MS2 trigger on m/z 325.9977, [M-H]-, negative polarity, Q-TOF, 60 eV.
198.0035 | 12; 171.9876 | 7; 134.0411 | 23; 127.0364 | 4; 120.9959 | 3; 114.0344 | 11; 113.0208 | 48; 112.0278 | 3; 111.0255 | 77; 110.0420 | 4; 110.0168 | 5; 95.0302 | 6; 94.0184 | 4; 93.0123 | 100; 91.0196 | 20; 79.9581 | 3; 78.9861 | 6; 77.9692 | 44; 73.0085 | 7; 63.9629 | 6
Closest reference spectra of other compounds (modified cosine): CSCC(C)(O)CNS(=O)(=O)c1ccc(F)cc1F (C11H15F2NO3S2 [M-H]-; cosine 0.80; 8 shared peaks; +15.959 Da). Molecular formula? C10H11F2NO5S2. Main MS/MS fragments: 198.0035 C8H5FNO2S-; 171.9876 C6H3FNO2S-; 113.0208 C6H3F2-; 95.0302 C6H4F-; 78.9861 CH3O2S-; 73.0085 C6H-; 63.9629 O2S-. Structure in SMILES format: O=S1(=O)CC(O)C(NS(=O)(=O)c2c(F)cccc2F)C1. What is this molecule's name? rac-2,6-difluoro-N-[(3R,4R)-4-hydroxy-1,1-dioxo-1lambda6-thiolan-3-yl]benzene-1-sulfonamide.
